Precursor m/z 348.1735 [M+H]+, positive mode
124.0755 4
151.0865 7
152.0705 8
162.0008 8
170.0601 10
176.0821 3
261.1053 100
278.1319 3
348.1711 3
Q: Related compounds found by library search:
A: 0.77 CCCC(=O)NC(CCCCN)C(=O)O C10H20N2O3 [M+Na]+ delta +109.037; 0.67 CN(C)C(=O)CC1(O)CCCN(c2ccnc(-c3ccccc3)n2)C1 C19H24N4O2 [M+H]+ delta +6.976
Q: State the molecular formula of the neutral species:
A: C18H25N3O2S
Q: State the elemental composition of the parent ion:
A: C18H26N3O2S+
Q: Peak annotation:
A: 261.1053 C14H17N2OS+; 170.0601 C11H8NO+; 162.0008 C8H4NOS+; 124.0755 C7H10NO+
Q: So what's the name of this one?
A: N-[4-(1-azepanylcarbonyl)phenyl]-N'-isobutyrylthiourea
Q: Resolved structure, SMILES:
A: CC(C)C(=O)NC(=S)Nc1ccc(C(=O)N2CCCCCC2)cc1
Q: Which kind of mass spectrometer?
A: Orbitrap ID-X
Q: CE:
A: 30% (normalized)
